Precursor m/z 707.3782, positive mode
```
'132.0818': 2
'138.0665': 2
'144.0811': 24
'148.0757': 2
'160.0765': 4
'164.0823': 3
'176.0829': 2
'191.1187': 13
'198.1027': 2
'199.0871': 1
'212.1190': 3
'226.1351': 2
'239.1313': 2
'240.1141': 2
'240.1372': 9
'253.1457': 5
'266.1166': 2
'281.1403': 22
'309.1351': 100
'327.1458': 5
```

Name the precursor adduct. [2M+H]+. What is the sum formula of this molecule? C19H23N5O2. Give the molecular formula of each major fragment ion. 309.1351 C17H17N4O2+; 281.1403 C16H17N4O+; 253.1457 C15H17N4+; 191.1187 C11H15N2O+; 144.0811 C10H10N+. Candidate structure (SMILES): Cn1ncc(-c2cc(CNc3cc(C(=O)N(C)C)ccc3C)on2)c1C. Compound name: 3-({[3-(1,5-dimethyl-1H-pyrazol-4-yl)-1,2-oxazol-5-yl]methyl}amino)-N,N,4-trimethylbenzamide. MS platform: Bruker timsTOF Pro 2. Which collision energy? 60 eV. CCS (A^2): 254.9.
